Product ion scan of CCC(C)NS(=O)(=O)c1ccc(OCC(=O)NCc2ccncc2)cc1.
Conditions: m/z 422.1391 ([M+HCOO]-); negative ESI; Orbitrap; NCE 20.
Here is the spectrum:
m/z|Relative (%)
148.041|12
227.086|5
228.070|16
316.113|5
318.128|15
376.134|100
